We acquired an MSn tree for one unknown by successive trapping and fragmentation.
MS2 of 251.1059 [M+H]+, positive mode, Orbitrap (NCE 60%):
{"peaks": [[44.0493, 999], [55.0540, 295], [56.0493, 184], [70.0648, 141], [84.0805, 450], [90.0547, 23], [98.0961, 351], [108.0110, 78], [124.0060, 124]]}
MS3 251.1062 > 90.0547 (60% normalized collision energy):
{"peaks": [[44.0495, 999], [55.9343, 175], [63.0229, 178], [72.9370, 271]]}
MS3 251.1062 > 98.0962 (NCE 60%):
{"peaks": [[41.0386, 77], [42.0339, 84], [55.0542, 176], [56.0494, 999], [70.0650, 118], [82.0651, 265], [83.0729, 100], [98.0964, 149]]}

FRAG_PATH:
C9H19N2O4S+ -(C6H11NO2S)-> C3H8NO2+
C9H19N2O4S+ -(C3H7NO4S)-> C6H12N+
What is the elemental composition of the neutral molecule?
C9H18N2O4S
Please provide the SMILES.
CC1CCCCN1S(=O)(=O)N(C)CC(=O)O
